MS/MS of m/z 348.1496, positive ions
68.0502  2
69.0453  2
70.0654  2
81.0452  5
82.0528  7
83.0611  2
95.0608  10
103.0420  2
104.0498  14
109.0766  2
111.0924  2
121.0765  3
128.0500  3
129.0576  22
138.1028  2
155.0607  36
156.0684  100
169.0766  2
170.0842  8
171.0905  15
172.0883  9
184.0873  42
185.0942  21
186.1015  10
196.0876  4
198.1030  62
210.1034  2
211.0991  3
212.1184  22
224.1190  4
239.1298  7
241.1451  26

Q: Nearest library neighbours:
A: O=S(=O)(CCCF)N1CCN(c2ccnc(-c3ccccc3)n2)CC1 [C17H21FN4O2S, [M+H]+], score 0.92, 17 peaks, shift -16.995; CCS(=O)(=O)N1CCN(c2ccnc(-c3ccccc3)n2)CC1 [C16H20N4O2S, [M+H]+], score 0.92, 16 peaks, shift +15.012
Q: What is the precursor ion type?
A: [M+H]+
Q: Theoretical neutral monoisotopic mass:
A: 347.1416
Q: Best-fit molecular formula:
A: C16H21N5O2S
Q: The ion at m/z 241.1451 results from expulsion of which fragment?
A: C2H5NO2S
Q: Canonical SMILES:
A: CCNS(=O)(=O)N1CCN(c2ccnc(-c3ccccc3)n2)CC1
Q: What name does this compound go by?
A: N-ethyl-4-(2-phenylpyrimidin-4-yl)piperazine-1-sulfonamide
Q: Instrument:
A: Bruker timsTOF Pro 2
Q: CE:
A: 60 eV
Q: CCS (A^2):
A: 182.7
